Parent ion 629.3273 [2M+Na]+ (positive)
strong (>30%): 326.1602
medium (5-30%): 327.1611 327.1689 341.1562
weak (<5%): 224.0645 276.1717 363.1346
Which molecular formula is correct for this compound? C15H21N5O2. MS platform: Bruker timsTOF Pro 2. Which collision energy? 20/40/60 eV combined. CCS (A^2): 252.6.
